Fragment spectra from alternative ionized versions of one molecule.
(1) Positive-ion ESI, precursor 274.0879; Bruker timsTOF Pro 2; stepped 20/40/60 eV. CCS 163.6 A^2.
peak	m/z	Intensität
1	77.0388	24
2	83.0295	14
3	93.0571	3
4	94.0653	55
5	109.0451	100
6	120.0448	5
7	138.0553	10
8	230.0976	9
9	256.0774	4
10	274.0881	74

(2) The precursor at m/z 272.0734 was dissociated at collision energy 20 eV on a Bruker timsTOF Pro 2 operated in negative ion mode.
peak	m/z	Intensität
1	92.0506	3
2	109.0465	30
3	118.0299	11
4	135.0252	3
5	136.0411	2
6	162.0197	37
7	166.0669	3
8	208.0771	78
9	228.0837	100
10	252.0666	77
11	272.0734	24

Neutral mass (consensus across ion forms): 273.0806 from 274.0879 as [M+H]+, 273.0807 from 272.0734 as [M-H]-
{"formula": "C15H12FNO3", "fragments": "from the [M+H]+ precursor, 230.0976 C14H13FNO+, 138.0553 C7H8NO2+, 109.0451 C7H6F+, 94.0653 C6H8N+, 77.0388 C6H5+", "smiles": "O=C(Cc1ccccc1F)Nc1ccc(C(=O)O)cc1"}
